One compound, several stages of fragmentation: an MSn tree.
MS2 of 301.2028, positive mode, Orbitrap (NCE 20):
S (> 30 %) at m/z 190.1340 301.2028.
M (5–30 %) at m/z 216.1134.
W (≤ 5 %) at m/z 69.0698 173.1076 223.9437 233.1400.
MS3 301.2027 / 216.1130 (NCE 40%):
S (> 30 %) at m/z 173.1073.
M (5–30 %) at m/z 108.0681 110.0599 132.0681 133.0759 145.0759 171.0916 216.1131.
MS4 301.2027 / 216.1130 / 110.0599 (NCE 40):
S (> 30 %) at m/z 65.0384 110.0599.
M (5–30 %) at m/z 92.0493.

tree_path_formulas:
C17H25N4O+, minus C5H11N gives C12H14N3O+, minus C6H6N2 gives C6H8NO+
1. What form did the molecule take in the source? [M+H]+
2. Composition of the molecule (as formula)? C17H24N4O
3. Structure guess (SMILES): CC(NC(=O)N1Cc2cccnc2N2CCCC2C1)C1CC1
